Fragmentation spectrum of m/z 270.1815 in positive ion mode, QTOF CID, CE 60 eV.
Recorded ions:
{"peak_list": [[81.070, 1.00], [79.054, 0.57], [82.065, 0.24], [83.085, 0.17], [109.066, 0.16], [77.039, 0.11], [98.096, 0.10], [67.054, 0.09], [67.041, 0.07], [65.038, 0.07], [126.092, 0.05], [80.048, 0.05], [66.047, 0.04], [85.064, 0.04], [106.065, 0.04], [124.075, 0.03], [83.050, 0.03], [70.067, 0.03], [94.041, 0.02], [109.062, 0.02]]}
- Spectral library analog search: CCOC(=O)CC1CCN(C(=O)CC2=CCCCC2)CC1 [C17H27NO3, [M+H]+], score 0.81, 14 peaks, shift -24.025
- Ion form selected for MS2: [M+H]+
- Which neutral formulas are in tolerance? C13H23N3O3 (+1.0 ppm), C10H24FN3O4 (-3.2 ppm), C7H24N7O2P (+4.9 ppm); 8 CHNOPSFCl formulas within 10 ppm
- Top-ranked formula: C13H23N3O3
- Proposed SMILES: NC(=O)C1CCCCC1NC(=O)NCC1CCCO1
